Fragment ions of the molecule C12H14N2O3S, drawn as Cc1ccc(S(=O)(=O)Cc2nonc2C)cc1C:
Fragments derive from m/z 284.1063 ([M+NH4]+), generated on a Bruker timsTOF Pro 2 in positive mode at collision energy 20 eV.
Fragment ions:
tall, > 30 % at m/z 267.0810 [C12H15N2O3S+].
medium, 5–30 % at m/z 210.0593, 153.0376 [C8H9OS+], 169.0312 [C8H9O2S+], 119.0870, 186.0344, 146.0951.
short, ≤ 5 % at m/z 180.0245.
